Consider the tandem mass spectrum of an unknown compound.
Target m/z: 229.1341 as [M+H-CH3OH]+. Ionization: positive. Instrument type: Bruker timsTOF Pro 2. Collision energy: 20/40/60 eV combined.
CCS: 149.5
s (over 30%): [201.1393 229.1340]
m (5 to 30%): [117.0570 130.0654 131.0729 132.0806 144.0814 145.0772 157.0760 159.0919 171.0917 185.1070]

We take [M+H-CH3OH]+, so the intact neutral weighs 229.1341 + 31.0189 = 260.1530 Da.
8 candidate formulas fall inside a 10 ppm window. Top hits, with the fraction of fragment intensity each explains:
C15H20N2O2 +2.2 ppm, 100%
C12H21FN2O3 -2.2 ppm, 26%
C13H25O3P -4.2 ppm, 33%
C14H25ClO2 -4.9 ppm, 19%
C8H17FN8O +8.1 ppm, 86%
m/z 201.1393 is explained by C15H20N2O2 as C13H17N2+; no subformula of C8H17FN8O matches it.
Chosen: C15H20N2O2. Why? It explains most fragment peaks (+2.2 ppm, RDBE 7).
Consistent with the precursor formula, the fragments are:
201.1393 C13H17N2+, loss of carbon monoxide (CO)
159.0919 C10H11N2+, loss of C4H6O
131.0729 C9H9N+, loss of C5H8NO
130.0654 C9H8N+, loss of C5H9NO
117.0570 C8H7N+, loss of C6H10NO
Substructure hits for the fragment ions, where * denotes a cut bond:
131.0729 *c1ccccc1N(*)C1CC1
130.0654 *c1ccccc1N(*)C1CC1
With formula C15H20N2O2, the structure that explains the spectrum is c1cccc2c1N(C1CC1)CCN2C(=O)C(C)OC.
